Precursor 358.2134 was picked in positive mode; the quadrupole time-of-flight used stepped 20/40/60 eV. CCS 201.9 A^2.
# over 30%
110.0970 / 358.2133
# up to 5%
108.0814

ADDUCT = [M+H]+
FORMULA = C20H27N3O3
PRECURSOR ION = C20H28N3O3+
FRAGMENTS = 110.0970 C7H12N+
SMILES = O=C(Cc1ccc(NC(=O)C23CCCN2CCC3)cc1)N1CCOCC1
